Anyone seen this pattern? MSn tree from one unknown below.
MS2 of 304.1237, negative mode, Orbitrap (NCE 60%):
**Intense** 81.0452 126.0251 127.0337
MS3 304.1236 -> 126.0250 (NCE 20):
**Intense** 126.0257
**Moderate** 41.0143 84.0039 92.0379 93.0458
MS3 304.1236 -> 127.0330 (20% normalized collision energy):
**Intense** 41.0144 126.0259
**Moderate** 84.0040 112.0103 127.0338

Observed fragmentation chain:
C14H18N5OS- -(C9H12N3O)-> C5H6N2S-
C14H18N5OS- -(C9H11N3O)-> C5H7N2S-
Q: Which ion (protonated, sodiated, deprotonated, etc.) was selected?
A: [M-H]-
Q: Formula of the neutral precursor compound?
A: C14H19N5OS
Q: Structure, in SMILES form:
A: Cc1nc(N2CCN(C(=O)c3cn[nH]c3C)CC2)sc1C
